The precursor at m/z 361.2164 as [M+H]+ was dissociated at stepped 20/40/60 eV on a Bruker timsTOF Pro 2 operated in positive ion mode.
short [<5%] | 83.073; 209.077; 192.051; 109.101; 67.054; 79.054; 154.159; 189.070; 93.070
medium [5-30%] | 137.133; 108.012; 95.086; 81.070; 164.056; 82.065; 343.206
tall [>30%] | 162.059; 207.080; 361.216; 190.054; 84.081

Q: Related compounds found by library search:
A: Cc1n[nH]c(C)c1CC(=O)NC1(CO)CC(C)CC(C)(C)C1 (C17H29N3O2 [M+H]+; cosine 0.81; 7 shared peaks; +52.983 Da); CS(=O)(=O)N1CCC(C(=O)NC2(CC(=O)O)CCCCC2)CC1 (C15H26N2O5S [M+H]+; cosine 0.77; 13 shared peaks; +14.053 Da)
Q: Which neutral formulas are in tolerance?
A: C16H30FN4O2P (+0.2 ppm), C17H32N2O4S (+2.3 ppm), C17H29FN2O5 (+8.5 ppm); 38 CHNOPSFCl formulas within 10 ppm
Q: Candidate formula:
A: C17H32N2O4S
Q: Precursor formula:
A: C17H33N2O4S+
Q: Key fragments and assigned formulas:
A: 190.054 C7H12NO3S+, 162.059 C6H12NO2S+, 84.081 C5H10N+
Q: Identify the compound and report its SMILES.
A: S(C)(=O)(=O)N1CCC(C(=O)NC2(CO)CC(C)CC(C)(C)C2)CC1
Q: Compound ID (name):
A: N-[1-(hydroxymethyl)-3,3,5-trimethylcyclohexyl]-1-methanesulfonylpiperidine-4-carboxamide
